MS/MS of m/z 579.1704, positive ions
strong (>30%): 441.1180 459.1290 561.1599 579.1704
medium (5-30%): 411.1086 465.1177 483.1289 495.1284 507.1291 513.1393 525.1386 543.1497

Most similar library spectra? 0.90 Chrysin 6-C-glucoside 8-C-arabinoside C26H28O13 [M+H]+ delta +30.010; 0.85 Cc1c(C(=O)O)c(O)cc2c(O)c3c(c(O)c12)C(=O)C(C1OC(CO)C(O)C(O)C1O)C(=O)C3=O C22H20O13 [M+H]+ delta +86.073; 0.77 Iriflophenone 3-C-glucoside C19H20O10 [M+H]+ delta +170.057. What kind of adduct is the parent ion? [M+H]+. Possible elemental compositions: C28H29ClF2N2O7 (0.0 ppm), C27H35ClF3O4PS (-0.5 ppm), C27H30O14 (-0.7 ppm), C22H27N8O9P (-1.3 ppm), C30H37ClFO2PS2 (-2.4 ppm); 403 CHNOPSFCl formulas within 5 ppm. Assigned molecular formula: C27H30O14. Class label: Phenylpropanoids and polyketides > Flavonoids > Flavonoid glycosides. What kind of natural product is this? Shikimates and Phenylpropanoids; Flavonoids. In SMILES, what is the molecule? Oc1c(C2OC(CO)C(O)C(O)C2O)c(O)c2c(=O)cc(-c3ccccc3)oc2c1C1OC(CO)C(O)C(O)C1O. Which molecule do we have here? chrisin-6,8-C-glycoside. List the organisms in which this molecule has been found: Passiflora quadrangularis, Lychnophora ericoides. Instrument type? Orbitrap ID-X. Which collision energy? 15% (normalized).
